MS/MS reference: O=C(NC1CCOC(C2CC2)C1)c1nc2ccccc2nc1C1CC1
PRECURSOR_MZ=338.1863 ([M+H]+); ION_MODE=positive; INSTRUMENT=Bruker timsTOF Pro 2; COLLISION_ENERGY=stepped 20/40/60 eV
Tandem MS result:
**STRONG [> 30 %]** 169.0765 [C11H9N2+], 338.1868 [C20H24N3O2+], 79.0544 [C6H7+]
**MEDIUM [5–30 %]** 270.1244 [C15H16N3O2+], 107.0860 [C8H11+], 91.0547 [C7H7+], 168.0686 [C11H8N2+], 77.0386 [C6H5+], 197.0718 [C12H9N2O+], 252.1134 [C15H14N3O+], 81.0700 [C6H9+], 214.0981 [C12H12N3O+], 240.1132 [C14H14N3O+], 95.0858 [C7H11+], 171.0907 [C11H11N2+], 125.0967 [C8H13O+], 105.0703 [C8H9+]
**WEAK [≤ 5 %]** 129.0452 [C8H5N2+], 115.0545, 142.0653
